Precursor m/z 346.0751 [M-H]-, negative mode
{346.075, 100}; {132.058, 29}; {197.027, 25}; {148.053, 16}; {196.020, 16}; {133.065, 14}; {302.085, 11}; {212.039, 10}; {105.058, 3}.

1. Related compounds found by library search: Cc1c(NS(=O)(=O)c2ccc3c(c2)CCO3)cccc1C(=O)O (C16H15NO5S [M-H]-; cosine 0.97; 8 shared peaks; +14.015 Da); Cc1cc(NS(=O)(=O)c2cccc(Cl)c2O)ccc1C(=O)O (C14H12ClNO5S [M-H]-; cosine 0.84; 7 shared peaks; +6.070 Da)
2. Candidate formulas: C17H17NO5S (-1.1 ppm), C11H23Cl2N3O3S (-3.9 ppm), C19H19Cl2NO (-5.7 ppm); 87 CHNOPSFCl formulas within 10 ppm
3. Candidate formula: C17H17NO5S
4. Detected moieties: carboxylic acid; aniline nitrogen; sulfonamide; benzene ring
5. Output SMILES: Cc1c(NS(=O)(=O)c2ccc3c(c2)CC(C)O3)cccc1C(=O)O
6. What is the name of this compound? 2-methyl-3-(2-methyl-2,3-dihydro-1-benzofuran-5-sulfonamido)benzoic acid
7. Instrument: Bruker timsTOF Pro 2
8. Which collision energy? 20/40/60 eV combined
9. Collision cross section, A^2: 249.5
